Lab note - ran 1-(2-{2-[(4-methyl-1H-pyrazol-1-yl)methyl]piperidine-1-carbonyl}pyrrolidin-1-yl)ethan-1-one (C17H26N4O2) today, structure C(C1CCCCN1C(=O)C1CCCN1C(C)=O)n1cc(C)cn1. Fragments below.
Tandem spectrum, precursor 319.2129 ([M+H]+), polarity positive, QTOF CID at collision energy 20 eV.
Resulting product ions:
strong (>30%): 112.0761 [C6H10NO+] 140.0711 [C7H10NO2+] 237.1604 [C13H21N2O2+] 319.2130 [C17H27N4O2+]
medium (5-30%): 180.1501 [C10H18N3+]
weak (<5%): 70.0651 [C4H8N+] 126.0915 [C7H12NO+]
